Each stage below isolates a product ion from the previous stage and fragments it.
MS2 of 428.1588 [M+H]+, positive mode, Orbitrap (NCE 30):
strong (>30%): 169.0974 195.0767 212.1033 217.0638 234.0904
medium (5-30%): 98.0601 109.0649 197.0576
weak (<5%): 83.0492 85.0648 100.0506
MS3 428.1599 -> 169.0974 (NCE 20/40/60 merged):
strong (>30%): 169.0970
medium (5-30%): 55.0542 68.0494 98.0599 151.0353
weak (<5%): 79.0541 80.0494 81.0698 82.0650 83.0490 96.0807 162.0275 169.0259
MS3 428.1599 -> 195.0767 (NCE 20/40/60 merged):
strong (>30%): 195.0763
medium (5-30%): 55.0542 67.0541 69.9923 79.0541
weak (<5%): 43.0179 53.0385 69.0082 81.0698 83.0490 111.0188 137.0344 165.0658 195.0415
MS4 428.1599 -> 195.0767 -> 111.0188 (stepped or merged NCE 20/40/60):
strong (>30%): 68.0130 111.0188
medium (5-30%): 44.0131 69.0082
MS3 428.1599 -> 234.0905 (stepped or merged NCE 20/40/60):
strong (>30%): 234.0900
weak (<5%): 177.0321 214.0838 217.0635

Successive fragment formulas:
C20H22F4N3O3+ -(C12H9F4NO)-> C8H13N2O2+
C20H22F4N3O3+ -(C11H11F4N)-> C9H11N2O3+ -(C5H8O)-> C4H3N2O2+
C20H22F4N3O3+ -(C9H10N2O3)-> C11H12F4N+
Provide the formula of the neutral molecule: C20H21F4N3O3. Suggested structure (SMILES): C(=O)(NCC1(c2cc(F)cc(C(F)(F)F)c2)CC1)Nc1cc(C2CCOCC2)on1.
